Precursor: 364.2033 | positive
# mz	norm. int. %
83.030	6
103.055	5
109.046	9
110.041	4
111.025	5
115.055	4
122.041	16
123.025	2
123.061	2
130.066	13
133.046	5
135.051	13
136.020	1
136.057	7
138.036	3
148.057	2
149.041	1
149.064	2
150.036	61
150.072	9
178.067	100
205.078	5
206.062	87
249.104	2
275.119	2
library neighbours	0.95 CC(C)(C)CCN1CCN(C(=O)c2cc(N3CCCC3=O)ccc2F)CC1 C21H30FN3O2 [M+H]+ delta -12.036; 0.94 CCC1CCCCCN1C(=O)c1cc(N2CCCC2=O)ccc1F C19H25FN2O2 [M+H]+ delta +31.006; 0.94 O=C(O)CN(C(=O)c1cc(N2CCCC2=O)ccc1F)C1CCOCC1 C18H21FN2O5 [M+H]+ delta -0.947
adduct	[M+H]+
neutral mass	363.1958
formula	C19H26FN3O3
precursor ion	C19H27FN3O3+
fragments	206.062 C11H9FNO2+, 178.067 C10H9FNO+, 150.036 C8H5FNO+
smiles	CCC(O)CN1CCN(C(=O)c2cc(N3CCCC3=O)ccc2F)CC1
instrument	Bruker timsTOF Pro 2
collision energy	60 eV
ccs	185.5
